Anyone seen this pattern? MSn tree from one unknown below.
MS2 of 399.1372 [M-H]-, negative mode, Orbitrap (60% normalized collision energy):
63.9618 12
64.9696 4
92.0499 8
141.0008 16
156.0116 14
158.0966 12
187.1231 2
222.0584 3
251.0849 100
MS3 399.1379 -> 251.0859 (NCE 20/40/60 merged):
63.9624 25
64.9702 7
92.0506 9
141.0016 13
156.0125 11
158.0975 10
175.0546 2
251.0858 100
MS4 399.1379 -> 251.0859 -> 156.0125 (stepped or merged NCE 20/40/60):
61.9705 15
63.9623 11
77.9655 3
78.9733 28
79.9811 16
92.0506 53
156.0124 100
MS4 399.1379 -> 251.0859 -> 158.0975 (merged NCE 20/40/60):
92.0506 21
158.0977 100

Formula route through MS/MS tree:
C21H23N2O4S- -(C9H8O2)-> C12H15N2O2S- -(C6H9N)-> C6H6NO2S-
C21H23N2O4S- -(C9H8O2)-> C12H15N2O2S- -(CH3NO2S)-> C11H12N-
- Provide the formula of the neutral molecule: C21H24N2O4S
- Enter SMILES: c1ccc(OC)cc1CC(=O)N1CC2CC1CC2NS(=O)(=O)c1ccccc1
